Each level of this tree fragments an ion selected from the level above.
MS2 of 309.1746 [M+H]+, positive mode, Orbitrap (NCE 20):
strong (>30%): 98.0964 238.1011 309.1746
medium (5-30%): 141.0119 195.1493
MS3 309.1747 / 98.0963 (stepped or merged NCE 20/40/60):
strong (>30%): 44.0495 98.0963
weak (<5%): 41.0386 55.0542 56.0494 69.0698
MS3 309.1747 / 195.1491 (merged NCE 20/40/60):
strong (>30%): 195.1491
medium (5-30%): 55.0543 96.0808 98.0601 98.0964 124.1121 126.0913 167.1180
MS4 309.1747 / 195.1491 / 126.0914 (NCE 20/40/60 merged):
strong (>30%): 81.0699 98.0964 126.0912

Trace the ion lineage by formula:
C15H25N4OS+, minus C9H13N3OS gives C6H12N+
C15H25N4OS+, minus C4H6N2S gives C11H19N2O+, minus C4H7N gives C7H12NO+
{"formula": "C15H24N4OS", "smiles": "CNc1ncc(C(=O)N2CCCC(N3CCCC3)CC2)s1"}
